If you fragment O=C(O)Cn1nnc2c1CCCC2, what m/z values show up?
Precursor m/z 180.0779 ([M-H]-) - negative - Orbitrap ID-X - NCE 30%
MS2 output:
122.0719 : 28% (C6H8N3-)
134.0718 : 100% (C7H8N3-)
136.0874 : 12% (C7H10N3-)
180.0773 : 38% (C8H10N3O2-)
